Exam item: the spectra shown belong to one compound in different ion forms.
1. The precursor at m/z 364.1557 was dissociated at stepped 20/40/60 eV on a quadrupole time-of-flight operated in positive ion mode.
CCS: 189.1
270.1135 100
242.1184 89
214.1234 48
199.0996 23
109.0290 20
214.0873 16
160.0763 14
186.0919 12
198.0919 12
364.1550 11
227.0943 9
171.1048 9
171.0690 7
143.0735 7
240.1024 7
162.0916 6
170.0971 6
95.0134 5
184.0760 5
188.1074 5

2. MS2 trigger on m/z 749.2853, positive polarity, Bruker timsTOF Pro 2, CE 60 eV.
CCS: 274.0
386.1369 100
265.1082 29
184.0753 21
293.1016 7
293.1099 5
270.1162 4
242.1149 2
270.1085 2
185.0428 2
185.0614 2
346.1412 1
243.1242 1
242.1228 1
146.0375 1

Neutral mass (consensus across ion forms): 363.1484 from 364.1557 as [M+H]+; 363.1480 from 749.2853 as [2M+Na]+
Question: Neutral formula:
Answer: C22H21NO4
Question: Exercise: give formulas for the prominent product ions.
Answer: from the [M+H]+ precursor, 270.1135 C16H16NO3+; 242.1184 C15H16NO2+; 214.1234 C14H16NO+; 199.0996 C13H13NO+; 109.0290 C6H5O2+
Question: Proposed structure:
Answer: c1ccccc1OCc1ccoc1C(=O)N1CCCc2cc(OC)ccc21
Question: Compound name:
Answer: 6-methoxy-1-[3-(phenoxymethyl)furan-2-carbonyl]-1,2,3,4-tetrahydroquinoline
